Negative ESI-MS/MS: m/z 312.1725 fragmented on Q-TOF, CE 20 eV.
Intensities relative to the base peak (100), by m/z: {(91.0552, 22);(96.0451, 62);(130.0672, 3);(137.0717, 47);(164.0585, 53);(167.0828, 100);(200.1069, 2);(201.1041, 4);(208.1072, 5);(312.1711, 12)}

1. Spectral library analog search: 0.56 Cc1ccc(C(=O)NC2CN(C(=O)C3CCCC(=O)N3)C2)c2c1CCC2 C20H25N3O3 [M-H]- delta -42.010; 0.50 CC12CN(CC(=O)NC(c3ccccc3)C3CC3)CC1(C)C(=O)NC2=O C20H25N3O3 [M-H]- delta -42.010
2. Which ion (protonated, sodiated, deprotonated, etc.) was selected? [M-H]-
3. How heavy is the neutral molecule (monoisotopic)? 313.1790
4. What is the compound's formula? C18H23N3O2
5. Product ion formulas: 167.0828 C8H11N2O2-, 164.0585 C8H8N2O2-, 96.0451 C5H6NO-
6. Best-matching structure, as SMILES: CCN(CCc1ccccc1)C(=O)Nc1c(C)noc1C1CC1
